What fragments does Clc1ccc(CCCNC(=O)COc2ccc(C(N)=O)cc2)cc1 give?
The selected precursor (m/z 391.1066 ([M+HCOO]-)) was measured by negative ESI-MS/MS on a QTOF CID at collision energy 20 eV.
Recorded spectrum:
  136.0410 (30)
  287.0973 (97)
  345.1022 (100)
CCS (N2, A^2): 189.0
